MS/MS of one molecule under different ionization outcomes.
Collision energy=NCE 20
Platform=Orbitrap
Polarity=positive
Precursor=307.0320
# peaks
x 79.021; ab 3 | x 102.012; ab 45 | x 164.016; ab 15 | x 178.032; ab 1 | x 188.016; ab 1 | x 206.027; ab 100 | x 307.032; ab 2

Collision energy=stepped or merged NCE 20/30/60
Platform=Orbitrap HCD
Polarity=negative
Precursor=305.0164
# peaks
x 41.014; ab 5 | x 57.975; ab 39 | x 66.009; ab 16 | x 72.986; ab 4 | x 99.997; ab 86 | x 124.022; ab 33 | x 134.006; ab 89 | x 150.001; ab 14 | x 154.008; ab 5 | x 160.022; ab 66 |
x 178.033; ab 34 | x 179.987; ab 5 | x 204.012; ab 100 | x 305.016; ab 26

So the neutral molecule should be 306.0247 from 307.0320 as [M+H]+; 306.0237 from 305.0164 as [M-H]-.
1. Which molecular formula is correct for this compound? C12H10N4O2S2
2. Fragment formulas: from the [M+H]+ precursor, 206.027 C10H8NO2S+; 164.016 C8H6NOS+; 102.012 C2H4N3S+
3. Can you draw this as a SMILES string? n1csc(NC(=O)CC2Sc3ccccc3NC2=O)n1
